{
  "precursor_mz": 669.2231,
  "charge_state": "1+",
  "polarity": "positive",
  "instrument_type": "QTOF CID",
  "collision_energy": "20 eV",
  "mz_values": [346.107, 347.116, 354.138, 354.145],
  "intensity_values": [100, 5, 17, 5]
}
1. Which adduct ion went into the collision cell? [2M+Na]+
2. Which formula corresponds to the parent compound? C19H17NO4
3. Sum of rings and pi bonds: 12
